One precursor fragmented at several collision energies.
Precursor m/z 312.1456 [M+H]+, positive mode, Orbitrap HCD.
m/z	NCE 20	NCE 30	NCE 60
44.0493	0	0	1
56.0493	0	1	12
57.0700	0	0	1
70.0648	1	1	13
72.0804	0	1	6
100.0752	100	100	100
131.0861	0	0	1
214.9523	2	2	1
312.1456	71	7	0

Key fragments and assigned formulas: 100.0752 C5H10NO+; 70.0648 C4H8N+; 56.0493 C3H6N+. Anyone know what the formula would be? C16H17N5O2. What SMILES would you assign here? N#Cc1cnn(-c2ccccc2)c1NC(=O)CN1CCOCC1.
